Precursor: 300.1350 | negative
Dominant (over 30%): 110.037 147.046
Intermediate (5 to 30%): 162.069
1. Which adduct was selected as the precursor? [M-H]-
2. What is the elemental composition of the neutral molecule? C16H19N3O3
3. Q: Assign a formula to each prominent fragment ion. 162.069 C8H8N3O-, 147.046 C9H7O2-, 110.037 C4H4N3O-
4. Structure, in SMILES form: C1CN(C(=O)c2cc[nH]n2)CCc2cc(OC)c(OC)cc21
5. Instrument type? Bruker timsTOF Pro 2
6. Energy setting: 40 eV
7. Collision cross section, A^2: 175.6
